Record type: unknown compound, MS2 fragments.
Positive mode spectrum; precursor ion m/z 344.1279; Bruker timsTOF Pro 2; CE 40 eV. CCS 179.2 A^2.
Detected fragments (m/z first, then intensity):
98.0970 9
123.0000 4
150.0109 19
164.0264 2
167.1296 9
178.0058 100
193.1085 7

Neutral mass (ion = [M+H]+): 344.1279 - 1.0073 = 343.1206 Da.
Formula: C17H18ClN5O, +1.9 ppm, RDBE 11 (one of 69 candidates at 10 ppm).
Fragments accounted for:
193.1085 C9H13N4O+, loss of C8H6ClN
178.0058 C9H5ClNO+, loss of C8H14N4
167.1296 C8H15N4+, loss of C9H4ClNO
150.0109 C8H5ClN+, loss of C9H14N4O
98.0970 C6H12N+, loss of C11H7ClN4O
Annotation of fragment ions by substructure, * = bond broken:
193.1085 *C(=O)N1CCCC(Cn2ccnn2)C1
178.0058 *C(=O)c1[nH]c2ccccc2c1Cl
167.1296 *N1CCCC(Cn2ccnn2)C1
150.0109 *c1[nH]c2ccccc2c1Cl
Compound: O=C(c1[nH]c2ccccc2c1Cl)N1CCCC(Cn2ccnn2)C1; Formula: C17H18ClN5O
